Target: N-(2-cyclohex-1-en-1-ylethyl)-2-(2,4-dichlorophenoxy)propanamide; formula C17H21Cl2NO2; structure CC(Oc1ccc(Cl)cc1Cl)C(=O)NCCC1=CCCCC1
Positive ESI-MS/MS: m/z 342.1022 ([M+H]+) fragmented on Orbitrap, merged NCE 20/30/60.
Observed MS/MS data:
strong (>30%): 342.102 67.054 188.987 246.009 234.008
medium (5-30%): 109.101 154.018 218.014 125.015 160.992 153.010 181.146
weak (<5%): 81.069 44.013 201.066 91.054 108.093 79.054
